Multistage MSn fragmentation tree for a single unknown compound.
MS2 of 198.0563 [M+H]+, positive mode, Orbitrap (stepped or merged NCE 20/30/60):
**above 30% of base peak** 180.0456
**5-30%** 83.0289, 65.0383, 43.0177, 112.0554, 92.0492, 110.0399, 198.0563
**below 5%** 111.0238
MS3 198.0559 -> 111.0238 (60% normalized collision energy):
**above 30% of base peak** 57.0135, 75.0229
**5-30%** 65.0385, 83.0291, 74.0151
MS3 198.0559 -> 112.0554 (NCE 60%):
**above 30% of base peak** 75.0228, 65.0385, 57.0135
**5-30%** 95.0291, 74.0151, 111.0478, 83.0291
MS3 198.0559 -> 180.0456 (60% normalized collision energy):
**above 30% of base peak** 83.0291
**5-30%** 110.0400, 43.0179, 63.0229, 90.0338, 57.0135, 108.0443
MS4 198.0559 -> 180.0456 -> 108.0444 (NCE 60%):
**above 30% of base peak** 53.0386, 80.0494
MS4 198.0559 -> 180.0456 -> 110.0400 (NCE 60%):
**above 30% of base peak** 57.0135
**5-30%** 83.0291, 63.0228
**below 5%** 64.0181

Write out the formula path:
C9H9FNO3+ -(C3H5NO2)-> C6H4FO+
C9H9FNO3+ -(C3H2O3)-> C6H7FN+
C9H9FNO3+ -(H2O)-> C9H7FNO2+ -(C3HFO)-> C6H6NO+
C9H9FNO3+ -(H2O)-> C9H7FNO2+ -(C3H2O2)-> C6H5FN+
formula: C9H8FNO3
smiles: CC(=O)Nc1ccc(F)c(C(=O)O)c1
name: 5-acetamido-2-fluorobenzoic acid
